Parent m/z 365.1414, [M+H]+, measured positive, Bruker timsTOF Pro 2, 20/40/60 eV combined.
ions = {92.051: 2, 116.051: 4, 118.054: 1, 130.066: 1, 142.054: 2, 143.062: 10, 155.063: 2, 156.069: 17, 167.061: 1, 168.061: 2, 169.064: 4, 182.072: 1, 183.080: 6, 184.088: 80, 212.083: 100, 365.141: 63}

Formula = C20H17FN4O2
Rdbe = 14
Smiles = Cc1ccc(Nc2cccc(C(=O)N3CCOc4ccc(F)cc43)c2)nn1
